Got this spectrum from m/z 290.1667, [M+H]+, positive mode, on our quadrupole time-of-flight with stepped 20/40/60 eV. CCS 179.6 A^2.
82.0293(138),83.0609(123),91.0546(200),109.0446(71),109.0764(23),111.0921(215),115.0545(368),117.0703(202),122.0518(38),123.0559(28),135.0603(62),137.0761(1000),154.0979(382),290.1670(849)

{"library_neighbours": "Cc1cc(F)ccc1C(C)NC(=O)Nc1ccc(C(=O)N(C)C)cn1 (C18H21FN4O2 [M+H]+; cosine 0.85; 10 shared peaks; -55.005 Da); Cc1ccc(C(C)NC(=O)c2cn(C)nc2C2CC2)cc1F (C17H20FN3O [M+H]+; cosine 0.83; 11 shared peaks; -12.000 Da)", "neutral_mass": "289.1590", "candidate_formulas": "C16H20FN3O (+1.3 ppm), C11H20F5N3 (+5.8 ppm), C16H23N3S (-6.4 ppm), C10H22F3N3O3 (-6.6 ppm), C9H17F2N9 (+6.7 ppm); 12 CHNOPSFCl formulas within 10 ppm", "formula": "C16H20FN3O", "diagnostic_ions": "109.0446 = fluorobenzyl; 91.0546 = benzyl/tropylium", "smiles": "c1c(C(=O)NC(C)c2ccc(F)c(C)c2)c(CC)nn1C", "name": "3-ethyl-N-[(1R)-1-(4-fluoro-3-methylphenyl)ethyl]-1-methyl-1H-pyrazole-4-carboxamide"}
